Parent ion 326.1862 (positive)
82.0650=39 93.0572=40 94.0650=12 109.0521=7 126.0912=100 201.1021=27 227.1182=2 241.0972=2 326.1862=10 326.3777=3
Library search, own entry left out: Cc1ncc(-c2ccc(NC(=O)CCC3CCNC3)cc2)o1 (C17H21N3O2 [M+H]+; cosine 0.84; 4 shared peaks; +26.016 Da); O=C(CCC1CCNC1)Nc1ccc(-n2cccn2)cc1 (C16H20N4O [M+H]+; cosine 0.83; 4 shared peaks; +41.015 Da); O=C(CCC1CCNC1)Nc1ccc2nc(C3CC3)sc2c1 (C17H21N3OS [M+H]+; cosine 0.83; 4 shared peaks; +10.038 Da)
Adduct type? [M+H]+
Molecular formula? C19H23N3O2
What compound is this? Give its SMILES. O=C(CCC1CCNC1)Nc1ccc(OCc2ccncc2)cc1
Which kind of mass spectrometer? Orbitrap ID-X
Collision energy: 30% (normalized)
